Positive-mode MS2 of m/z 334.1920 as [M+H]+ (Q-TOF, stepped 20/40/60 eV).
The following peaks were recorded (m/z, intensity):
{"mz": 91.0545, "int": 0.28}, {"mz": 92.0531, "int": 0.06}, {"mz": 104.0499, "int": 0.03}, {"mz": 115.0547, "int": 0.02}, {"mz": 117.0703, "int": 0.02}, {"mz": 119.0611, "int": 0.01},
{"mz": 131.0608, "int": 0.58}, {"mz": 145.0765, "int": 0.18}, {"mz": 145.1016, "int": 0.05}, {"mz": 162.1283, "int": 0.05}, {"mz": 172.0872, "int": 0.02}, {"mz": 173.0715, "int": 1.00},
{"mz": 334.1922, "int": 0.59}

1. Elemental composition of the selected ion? C21H24N3O+
2. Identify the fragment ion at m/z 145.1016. C11H13+
3. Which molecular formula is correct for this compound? C21H23N3O
4. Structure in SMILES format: O=C(CCc1nc2ccccc2[nH]1)NCC1(c2ccccc2)CCC1
